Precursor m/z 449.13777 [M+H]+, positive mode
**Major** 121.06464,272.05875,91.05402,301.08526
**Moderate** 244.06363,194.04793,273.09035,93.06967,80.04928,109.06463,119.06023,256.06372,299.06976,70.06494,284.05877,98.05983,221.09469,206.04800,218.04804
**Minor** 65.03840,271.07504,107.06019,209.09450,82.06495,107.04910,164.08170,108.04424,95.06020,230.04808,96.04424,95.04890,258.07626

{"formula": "C24H21ClN4O3", "fragments": "301.08526 C15H14ClN4O+; 273.09035 C14H14ClN4+; 272.05875 C14H11ClN3O+; 244.06363 C13H11ClN3+; 121.06464 C8H9O+; 93.06967 C7H9+; 91.05402 C7H7+; 80.04928 C5H6N+", "groups": "amide; methoxy; benzene ring; pyrazole; pyrimidine; aryl chloride", "smiles": "COc1ccccc1CC(=O)N1CCc2c(nc3cc(-c4ccccc4Cl)[nH]n3c2=O)C1", "instrument": "Orbitrap ID-X", "collision_energy": "60% (normalized)"}
